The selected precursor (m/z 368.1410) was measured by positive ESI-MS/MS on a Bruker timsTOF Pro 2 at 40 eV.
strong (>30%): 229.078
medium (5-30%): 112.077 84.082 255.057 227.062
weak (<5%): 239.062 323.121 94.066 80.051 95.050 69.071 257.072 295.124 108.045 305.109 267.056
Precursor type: [M+H]+. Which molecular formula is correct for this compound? C20H18FN3O3. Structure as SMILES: O=C1CCCCC(C(=O)Nc2ccc3nc(-c4ccc(F)cc4)oc3c2)N1.
